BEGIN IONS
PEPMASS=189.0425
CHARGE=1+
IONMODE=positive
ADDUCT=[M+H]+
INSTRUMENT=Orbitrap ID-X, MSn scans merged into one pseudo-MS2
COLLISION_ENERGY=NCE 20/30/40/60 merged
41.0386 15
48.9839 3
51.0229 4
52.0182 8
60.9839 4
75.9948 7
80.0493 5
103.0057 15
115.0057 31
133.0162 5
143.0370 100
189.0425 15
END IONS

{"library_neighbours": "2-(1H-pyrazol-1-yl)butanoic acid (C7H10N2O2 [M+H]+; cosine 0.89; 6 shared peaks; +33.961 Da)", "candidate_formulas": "C7H9ClN2O2 (-0.2 ppm), C6H9N2O3P (+0.8 ppm), C5H5FN4O3 (+3.5 ppm)", "formula": "C7H9ClN2O2", "groups": "carboxylic acid; pyrazole; aryl chloride", "smiles": "CCC(C(=O)O)n1cc(Cl)cn1"}
